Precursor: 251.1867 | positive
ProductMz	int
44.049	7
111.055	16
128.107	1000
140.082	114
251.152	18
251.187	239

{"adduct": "[M+H]+", "formula": "C13H22N4O", "groups": "alcohol, tertiary amine, piperidine", "smiles": "CC1CN(Cc2nnc(C3CC3)n2C)CCC1O", "instrument": "Orbitrap ID-X", "collision_energy": "NCE 20"}
